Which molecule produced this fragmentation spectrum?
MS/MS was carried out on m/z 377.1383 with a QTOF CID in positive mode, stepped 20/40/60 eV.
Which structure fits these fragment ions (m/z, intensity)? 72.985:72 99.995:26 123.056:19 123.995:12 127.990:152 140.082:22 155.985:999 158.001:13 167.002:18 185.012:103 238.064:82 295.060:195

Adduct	[M+H]+
Formula	C18H21ClN4O3
Smiles	n1cc(C(=O)NCc2nc(C3CC3)no2)cc(Cl)c1OC1CCCCC1
